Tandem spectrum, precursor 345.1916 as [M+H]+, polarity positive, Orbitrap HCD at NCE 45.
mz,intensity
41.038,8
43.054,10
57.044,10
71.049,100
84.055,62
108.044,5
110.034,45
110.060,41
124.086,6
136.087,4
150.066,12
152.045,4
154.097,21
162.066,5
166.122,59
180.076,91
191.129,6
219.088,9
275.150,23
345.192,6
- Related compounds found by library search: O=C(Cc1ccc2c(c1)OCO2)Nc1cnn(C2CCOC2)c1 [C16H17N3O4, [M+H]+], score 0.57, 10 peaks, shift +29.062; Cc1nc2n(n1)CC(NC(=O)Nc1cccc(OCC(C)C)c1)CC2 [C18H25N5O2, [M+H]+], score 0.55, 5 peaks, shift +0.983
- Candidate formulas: C18H24N4O3 (-1.5 ppm), C12H30Cl2N6O (-4.3 ppm), C11H29FN6OS2 (+4.3 ppm); 24 CHNOPSFCl formulas within 5 ppm
- Provide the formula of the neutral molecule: C18H24N4O3
- Fragment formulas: 180.076 C8H10N3O2+; 84.055 C3H6N3+; 71.049 C4H7O+
- Give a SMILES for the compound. CCCCOc1ccc(NC(=O)Nc2cnn(C3CCOC3)c2)cc1
